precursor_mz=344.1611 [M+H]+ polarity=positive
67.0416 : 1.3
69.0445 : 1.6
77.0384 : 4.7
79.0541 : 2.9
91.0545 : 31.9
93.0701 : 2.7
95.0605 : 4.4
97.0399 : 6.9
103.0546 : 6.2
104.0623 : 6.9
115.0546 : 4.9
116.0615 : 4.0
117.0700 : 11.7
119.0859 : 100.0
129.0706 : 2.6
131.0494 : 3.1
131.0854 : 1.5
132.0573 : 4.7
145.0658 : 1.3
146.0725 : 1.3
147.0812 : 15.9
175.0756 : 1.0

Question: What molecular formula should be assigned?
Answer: C18H21N3O4
Question: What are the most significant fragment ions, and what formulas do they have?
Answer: 147.0812 C10H11O+; 119.0859 C9H11+; 117.0700 C9H9+; 115.0546 C9H7+; 104.0623 C8H8+; 103.0546 C8H7+; 97.0399 C4H5N2O+; 91.0545 C7H7+
Question: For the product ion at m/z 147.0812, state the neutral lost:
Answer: C8H11N3O3
Question: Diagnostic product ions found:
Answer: 91.0545 = benzyl/tropylium; 77.0384 = phenyl
Question: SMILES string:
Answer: Cc1noc(COC2CN(C(=O)C3Cc4cc(C)c(C)cc4O3)C2)n1
Question: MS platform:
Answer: Bruker timsTOF Pro 2
Question: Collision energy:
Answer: 60 eV
Question: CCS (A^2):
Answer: 172.7
